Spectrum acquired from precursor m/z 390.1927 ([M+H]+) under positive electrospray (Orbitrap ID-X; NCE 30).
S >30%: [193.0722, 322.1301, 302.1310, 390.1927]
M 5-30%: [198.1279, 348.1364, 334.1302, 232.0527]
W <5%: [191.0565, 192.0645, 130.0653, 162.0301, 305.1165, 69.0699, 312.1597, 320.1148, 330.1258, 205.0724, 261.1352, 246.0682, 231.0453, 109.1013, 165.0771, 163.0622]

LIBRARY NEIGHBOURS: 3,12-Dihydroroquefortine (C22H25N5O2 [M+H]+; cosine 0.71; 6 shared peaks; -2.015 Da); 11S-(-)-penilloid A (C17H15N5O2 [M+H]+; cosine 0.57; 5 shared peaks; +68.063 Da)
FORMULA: C22H23N5O2
FRAGMENTS: 322.1301 C17H16N5O2+, 198.1279 C14H16N+, 193.0722 C8H9N4O2+
SMILES: C=CC(C)(C)C12CC3C(=O)NC(=Cc4cnc[nH]4)C(=O)N3C1Nc1ccccc12
NAME: Roquefortine C
REPORTED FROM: Penicillium roqueforti, Penicillium solitum, Penicillium oxalicum and others
